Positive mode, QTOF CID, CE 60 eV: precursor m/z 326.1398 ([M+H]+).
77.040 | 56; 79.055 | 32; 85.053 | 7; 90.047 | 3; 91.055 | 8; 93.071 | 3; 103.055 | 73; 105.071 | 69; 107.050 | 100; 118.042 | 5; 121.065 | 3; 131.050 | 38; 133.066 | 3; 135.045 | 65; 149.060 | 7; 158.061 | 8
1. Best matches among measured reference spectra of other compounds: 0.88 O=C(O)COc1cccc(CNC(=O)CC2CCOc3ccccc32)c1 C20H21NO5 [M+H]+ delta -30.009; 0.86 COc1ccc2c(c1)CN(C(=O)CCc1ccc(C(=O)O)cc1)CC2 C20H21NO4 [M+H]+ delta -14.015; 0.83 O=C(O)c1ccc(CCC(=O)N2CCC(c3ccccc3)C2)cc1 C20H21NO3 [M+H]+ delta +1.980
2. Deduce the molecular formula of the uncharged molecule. C19H19NO4
3. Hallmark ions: 91.055 = benzyl/tropylium, 77.040 = phenyl
4. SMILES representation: c1cc(C(=O)O)ccc1CCC(=O)N1CCOc2ccccc2C1
5. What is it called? 4-[3-oxo-3-(2,3,4,5-tetrahydro-1,4-benzoxazepin-4-yl)propyl]benzoic acid
